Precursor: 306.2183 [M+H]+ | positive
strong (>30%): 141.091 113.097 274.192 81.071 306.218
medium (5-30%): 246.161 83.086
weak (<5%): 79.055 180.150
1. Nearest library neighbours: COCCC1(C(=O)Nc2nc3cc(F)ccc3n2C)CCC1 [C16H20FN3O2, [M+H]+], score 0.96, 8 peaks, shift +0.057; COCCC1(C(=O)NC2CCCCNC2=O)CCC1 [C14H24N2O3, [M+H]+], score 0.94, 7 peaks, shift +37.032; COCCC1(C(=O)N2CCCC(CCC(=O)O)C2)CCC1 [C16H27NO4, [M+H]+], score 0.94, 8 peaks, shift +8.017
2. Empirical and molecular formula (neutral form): C17H27N3O2
3. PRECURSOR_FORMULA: C17H28N3O2+
4. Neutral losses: CH4O (methanol) to 274.192
5. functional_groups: amide; methoxy; pyrrolidine; pyrazole
6. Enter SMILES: COCCC1(C(=O)N2CCC(Cc3cnn(C)c3)C2)CCC1
7. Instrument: Bruker timsTOF Pro 2
8. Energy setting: 20 eV
9. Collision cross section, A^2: 172.0
